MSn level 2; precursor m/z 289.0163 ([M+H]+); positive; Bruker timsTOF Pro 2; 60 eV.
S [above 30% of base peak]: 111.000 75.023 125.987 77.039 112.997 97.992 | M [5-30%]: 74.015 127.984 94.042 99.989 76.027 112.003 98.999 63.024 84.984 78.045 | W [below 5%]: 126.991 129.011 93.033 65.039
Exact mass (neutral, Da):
288.0084
Best-matching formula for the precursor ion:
C9H10ClN4O3S+
MS2 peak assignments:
129.011 C6H6ClO+, 111.000 C6H4Cl+, 93.033 C6H5O+, 77.039 C6H5+, 75.023 C6H3+, 74.015 C6H2+
m/z 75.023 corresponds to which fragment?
C6H3+
Which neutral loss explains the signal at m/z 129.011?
C3H4N4O2S
Do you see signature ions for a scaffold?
77.039 = phenyl
Formula:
C9H9ClN4O3S
IHD?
7
What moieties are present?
methoxy, aniline nitrogen, sulfonamide, benzene ring, aryl chloride
Tentative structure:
c1nnc(NS(=O)(=O)c2ccc(Cl)cc2OC)[nH]1
